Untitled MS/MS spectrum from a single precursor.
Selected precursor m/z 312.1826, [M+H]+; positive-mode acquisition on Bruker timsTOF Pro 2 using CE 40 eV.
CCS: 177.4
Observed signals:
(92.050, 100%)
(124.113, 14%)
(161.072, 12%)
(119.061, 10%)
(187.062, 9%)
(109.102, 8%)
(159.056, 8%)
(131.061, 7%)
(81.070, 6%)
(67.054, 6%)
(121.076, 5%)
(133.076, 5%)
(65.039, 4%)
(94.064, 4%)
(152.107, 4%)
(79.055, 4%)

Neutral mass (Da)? 311.1746. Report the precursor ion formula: C17H22N5O+. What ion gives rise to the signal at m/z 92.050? C6H6N+. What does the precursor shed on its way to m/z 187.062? C8H15N. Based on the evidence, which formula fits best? C17H21N5O. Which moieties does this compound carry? amide, pyridine, pyrrolidine. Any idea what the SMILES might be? O=C(c1cn(Cc2cccnc2)nn1)N1CCC2CCCCC21.
